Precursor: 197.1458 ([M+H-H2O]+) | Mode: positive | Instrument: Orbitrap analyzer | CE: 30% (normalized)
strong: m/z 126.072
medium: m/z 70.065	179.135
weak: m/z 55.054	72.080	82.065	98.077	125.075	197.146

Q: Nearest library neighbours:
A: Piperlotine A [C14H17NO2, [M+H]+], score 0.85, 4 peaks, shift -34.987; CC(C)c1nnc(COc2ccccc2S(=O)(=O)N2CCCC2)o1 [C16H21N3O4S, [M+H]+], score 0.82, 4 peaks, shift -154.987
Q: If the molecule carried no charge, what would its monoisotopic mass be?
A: 214.1489
Q: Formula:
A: C9H19BN2O3
Q: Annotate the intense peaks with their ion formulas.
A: 179.135 C9H16BN2O+; 126.072 C5H9BNO2+; 72.080 C4H10N+; 70.065 C4H8N+
Q: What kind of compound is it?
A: Carboxylic acids and derivatives / Amino acids, peptides, and analogues
Q: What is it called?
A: Talabostat
Q: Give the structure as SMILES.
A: B(O)(O)C1CCCN1C(=O)C(N)C(C)C
